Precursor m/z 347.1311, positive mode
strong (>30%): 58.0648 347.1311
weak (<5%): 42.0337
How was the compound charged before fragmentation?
[M+H]+
MolecularFormula:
C17H16F2N4O2
Give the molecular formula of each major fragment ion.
58.0648 C3H8N+
Q: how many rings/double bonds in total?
11
What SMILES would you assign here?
CN(C)Cc1noc2ccc(NC(=O)Nc3c(F)cccc3F)cc12
Instrument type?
Orbitrap ID-X
Collision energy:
merged NCE 20/30/60
